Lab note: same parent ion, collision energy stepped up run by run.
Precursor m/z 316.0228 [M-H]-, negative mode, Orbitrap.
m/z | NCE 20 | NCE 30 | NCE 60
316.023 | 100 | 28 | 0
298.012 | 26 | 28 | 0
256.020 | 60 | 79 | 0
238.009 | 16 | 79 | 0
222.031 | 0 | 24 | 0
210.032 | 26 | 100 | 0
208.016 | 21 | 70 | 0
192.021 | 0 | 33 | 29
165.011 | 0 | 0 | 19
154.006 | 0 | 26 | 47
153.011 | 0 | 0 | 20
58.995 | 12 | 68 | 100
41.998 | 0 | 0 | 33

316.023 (C13H15ClNO2S2-) is most intense at low collision energy but is overtaken by 58.995 (C2H3S-) at high collision energy.
formula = C13H16ClNO2S2
smiles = O=C(NCC1(O)CSCCSC1)c1cccc(Cl)c1
name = 3-Chloro-N-[(6-hydroxy-1,4-dithiepan-6-yl)methyl]benzamide
